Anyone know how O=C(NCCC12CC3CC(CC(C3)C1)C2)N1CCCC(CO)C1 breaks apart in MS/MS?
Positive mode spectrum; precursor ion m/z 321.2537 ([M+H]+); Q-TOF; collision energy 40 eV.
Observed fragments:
peak_mz | 98.098 | 116.108 | 135.118 | 142.087 | 321.255
Relative intensity | 21 | 100 | 6 | 3 | 7
